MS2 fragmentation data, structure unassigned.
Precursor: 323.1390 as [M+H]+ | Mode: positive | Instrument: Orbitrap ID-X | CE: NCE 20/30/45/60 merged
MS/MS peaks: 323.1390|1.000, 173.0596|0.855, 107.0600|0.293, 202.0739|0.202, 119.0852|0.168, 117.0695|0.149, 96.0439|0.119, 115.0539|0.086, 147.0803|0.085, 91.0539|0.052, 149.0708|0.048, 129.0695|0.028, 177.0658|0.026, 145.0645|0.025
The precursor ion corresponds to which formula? C19H19N2O3+. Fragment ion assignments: 173.0596 C11H9O2+; 149.0708 C8H9N2O+; 147.0803 C10H11O+; 119.0852 C9H11+; 117.0695 C9H9+; 115.0539 C9H7+; 107.0600 C6H7N2+. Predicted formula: C19H18N2O3. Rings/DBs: 12. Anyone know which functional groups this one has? amide; benzene ring; furan. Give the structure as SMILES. CC(=O)Nc1ccc(NC(=O)c2oc3ccc(C)cc3c2C)cc1.
